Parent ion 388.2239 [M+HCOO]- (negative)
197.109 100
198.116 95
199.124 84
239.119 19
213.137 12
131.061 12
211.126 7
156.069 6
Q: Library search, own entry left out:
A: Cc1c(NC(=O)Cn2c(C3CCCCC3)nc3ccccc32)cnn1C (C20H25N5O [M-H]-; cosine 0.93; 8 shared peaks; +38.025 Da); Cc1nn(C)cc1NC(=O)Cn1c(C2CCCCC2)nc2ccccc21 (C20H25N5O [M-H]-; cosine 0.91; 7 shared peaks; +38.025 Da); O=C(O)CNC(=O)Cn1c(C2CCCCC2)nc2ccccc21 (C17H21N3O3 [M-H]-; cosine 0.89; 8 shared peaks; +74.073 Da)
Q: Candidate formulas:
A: C20H29N3O2 (-0.8 ppm), C11H31FN7O2P (-1.1 ppm), C13H29N9S (-2.8 ppm), C12H30FN5O5 (+7.6 ppm); 18 CHNOPSFCl formulas within 10 ppm
Q: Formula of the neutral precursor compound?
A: C20H29N3O2
Q: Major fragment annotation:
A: 239.119 C15H15N2O-; 211.126 C14H15N2-; 199.124 C13H15N2-; 197.109 C13H13N2-; 131.061 C8H7N2-
Q: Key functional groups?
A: amide; alcohol; benzene ring; imidazole
Q: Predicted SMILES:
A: C(C)(O)CN(CC)C(=O)Cn1c(C2CCCCC2)nc2ccccc21
Q: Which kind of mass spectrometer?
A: Bruker timsTOF Pro 2
Q: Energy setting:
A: 60 eV
Q: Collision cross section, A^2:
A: 208.1
